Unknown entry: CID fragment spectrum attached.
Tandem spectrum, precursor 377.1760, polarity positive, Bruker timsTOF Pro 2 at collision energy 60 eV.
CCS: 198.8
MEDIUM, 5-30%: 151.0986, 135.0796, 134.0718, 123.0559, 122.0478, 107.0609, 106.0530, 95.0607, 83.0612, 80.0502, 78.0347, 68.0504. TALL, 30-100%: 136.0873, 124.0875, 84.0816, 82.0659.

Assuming [M+H]+, subtracting the adduct gives 377.1760 - 1.0073 = 376.1687 Da for the neutral.
Mass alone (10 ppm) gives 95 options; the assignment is C17H24N6O2S, error +1.5 ppm, RDBE 9.
Working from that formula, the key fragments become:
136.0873 C7H10N3+, loss of C10H15N3O2S
124.0875 C6H10N3+, loss of C11H15N3O2S
106.0530 C6H6N2+, loss of C11H19N4O2S
84.0816 C5H10N+, loss of C12H15N5O2S; tetrahydropyridinium (piperidine type)
82.0659 C5H8N+, loss of C12H17N5O2S
78.0347 C5H4N+, loss of C12H21N5O2S
68.0504 C4H6N+, loss of C13H19N5O2S
Product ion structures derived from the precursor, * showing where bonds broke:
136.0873 *Cc1nnc(C2CC2)n1C
124.0875 *c1nnc(C2CC2)n1C
106.0530 *CNc1ccc(*)cn1
84.0816 *N1CCCCC1
Answer: C17H24N6O2S, Cn1c(CNc2ccc(S(=O)(=O)N3CCCCC3)cn2)nnc1C1CC1
